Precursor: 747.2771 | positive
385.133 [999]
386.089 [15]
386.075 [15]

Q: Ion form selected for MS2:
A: [2M+Na]+
Q: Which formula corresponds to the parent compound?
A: C19H20F2N2O3
Q: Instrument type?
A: Bruker timsTOF Pro 2
Q: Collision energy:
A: 20 eV
Q: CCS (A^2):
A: 258.2
